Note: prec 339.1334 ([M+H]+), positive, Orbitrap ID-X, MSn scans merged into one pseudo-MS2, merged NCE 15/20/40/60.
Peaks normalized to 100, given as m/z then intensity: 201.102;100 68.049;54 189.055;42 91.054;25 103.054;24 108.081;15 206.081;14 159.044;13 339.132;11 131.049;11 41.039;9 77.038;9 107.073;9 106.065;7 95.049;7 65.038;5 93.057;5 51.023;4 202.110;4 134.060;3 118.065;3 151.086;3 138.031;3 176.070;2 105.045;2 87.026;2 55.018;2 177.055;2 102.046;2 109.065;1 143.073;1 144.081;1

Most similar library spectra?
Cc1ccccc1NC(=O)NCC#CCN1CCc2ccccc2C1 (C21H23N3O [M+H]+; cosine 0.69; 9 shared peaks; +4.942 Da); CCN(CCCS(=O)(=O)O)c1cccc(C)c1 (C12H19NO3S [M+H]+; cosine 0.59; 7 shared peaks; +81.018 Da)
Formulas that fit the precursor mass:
C19H18N2O4 (-1.6 ppm), C13H27N2O2PS2 (+2.9 ppm), C12H24ClN4O3P (-3.9 ppm), C18H21F2O2P (+4.1 ppm); 35 CHNOPSFCl formulas within 5 ppm
Which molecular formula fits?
C19H18N2O4
Annotate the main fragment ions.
201.102 C12H13N2O+, 189.055 C11H9O3+, 68.049 C4H6N+
Diagnostic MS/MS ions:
77.038 = phenyl
Suggested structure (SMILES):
Cc1ccccc1NC(=O)NCC#CCOc1ccc2c(c1)OCO2
